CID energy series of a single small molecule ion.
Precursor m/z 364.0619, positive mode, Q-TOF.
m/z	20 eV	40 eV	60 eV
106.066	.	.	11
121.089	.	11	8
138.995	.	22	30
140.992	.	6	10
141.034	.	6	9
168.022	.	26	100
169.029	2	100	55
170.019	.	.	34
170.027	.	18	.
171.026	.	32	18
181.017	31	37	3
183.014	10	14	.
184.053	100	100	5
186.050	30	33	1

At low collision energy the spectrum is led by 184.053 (C9H11ClNO+); at high energy, 168.022 (C8H7ClNO+) takes over.
- Which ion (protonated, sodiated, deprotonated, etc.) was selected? [M+H]+
- Assign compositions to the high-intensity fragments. 184.053 C9H11ClNO+; 181.017 C8H6ClN2O+; 168.022 C8H7ClNO+; 138.995 C7H4ClO+; 121.089 C8H11N+; 106.066 C7H8N+
- What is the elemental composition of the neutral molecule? C17H15Cl2N3O2
- Proposed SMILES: c1(CNc2cc(C)c(Cl)cc2OC)nnc(-c2ccccc2Cl)o1
- Annotated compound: 4-chloro-N-{[5-(2-chlorophenyl)-1,3,4-oxadiazol-2-yl]methyl}-2-methoxy-5-methylaniline
